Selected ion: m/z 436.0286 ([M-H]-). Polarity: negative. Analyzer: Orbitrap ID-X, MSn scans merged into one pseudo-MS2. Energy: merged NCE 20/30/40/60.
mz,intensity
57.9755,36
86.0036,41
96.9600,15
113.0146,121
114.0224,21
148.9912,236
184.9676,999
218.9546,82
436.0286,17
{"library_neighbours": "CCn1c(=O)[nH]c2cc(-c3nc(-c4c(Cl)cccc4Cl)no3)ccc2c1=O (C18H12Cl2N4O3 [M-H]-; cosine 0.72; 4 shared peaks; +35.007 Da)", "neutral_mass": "437.0368", "formula": "C19H17Cl2N3O3S", "groups": "amide; aniline nitrogen; thioether; benzene ring; aryl chloride", "smiles": "c1cc(OCC)ccc1NC(=O)C1CC(=O)N=C(Nc2ccc(Cl)c(Cl)c2)S1"}
